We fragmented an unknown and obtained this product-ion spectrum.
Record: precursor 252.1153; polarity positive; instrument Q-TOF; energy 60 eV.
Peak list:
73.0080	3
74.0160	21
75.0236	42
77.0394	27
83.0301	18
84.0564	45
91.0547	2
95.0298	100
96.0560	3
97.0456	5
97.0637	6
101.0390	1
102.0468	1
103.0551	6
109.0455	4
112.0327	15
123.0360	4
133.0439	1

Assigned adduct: [M+H]+. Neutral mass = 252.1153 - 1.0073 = 251.1080 Da.
Formula: C12H14FN3O2, +4.1 ppm, RDBE 7 (one of 11 candidates at 10 ppm).
Explained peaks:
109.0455 C7H6F+, loss of C5H9N3O2; fluorobenzyl
97.0456 C6H6F+, loss of C6H9N3O2
95.0298 C6H4F+, loss of C6H11N3O2
84.0564 C3H6N3+, loss of C9H9FO2
83.0301 C5H4F+, loss of C7H11N3O2
Spectrum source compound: Cc1cn(CC(O)COc2ccc(F)cc2)nn1, C12H14FN3O2.
